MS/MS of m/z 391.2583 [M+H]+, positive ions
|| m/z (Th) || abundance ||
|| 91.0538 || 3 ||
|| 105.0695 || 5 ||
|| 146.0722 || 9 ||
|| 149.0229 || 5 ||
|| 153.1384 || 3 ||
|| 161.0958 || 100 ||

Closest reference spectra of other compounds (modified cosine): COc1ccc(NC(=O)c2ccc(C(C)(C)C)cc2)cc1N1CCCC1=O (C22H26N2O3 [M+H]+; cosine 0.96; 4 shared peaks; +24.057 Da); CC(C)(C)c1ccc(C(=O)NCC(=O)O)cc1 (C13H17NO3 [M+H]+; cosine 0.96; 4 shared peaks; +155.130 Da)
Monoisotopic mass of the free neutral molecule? 390.2519
Formulas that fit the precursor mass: C16H35N6O3P (+0.5 ppm), C22H34N2O4 (-2.1 ppm), C13H33F3N8S (+2.4 ppm), C21H37F2O2P (+2.8 ppm), C22H40ClFS (-3.3 ppm); 15 CHNOPSFCl formulas within 5 ppm
Determine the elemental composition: C22H34N2O4
In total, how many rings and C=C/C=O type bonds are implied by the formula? 7
What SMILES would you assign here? COC(=O)C(CC(C)C)NC(=O)CCCNC(=O)c1ccc(C(C)(C)C)cc1
Instrument: Orbitrap ID-X
Energy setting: NCE 60%
